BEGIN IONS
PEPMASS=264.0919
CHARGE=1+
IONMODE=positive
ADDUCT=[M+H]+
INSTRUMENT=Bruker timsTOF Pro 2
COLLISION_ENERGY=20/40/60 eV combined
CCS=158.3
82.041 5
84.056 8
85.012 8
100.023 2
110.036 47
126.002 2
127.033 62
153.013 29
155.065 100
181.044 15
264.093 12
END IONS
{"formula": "C11H13N5OS", "smiles": "O=C(Nc1cc[nH]n1)Nc1nc(C2CCC2)cs1"}
